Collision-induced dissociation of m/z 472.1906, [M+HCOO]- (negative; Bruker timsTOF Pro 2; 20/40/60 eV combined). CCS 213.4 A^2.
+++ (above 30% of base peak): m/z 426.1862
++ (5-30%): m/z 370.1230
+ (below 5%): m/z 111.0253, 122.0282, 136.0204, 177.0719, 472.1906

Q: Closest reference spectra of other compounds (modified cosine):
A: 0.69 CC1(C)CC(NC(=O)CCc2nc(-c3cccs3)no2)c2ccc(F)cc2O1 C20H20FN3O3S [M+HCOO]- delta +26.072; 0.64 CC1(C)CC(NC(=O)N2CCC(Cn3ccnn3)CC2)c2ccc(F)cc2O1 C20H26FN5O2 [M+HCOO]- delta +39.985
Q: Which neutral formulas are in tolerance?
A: C16H29N9OS2 (-2.9 ppm), C10H28F3N9O4S (-3.1 ppm), C20H30FN3O4S (-4.0 ppm), C13H27ClF5N7O (+8.9 ppm); 122 CHNOPSFCl formulas within 10 ppm
Q: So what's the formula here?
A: C20H30FN3O4S
Q: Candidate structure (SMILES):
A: N(C(=O)N1CCC(N(CC)S(C)(=O)=O)CC1)C1CC(C)(C)Oc2cc(F)ccc21
